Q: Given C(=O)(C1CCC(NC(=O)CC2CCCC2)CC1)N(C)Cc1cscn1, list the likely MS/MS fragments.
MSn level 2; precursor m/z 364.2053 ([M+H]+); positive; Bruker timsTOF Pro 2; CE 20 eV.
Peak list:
strong (>30%): 126.092 [C7H12NO+] 129.049 [C5H9N2S+] 364.206 [C19H30N3O2S+]
medium (5-30%): 236.122 [C12H18N3S+] 236.165 [C14H22NO2+] 237.106 [C12H17N2OS+] 254.133 [C12H20N3OS+]
weak (<5%): 208.170 [C13H22NO+]
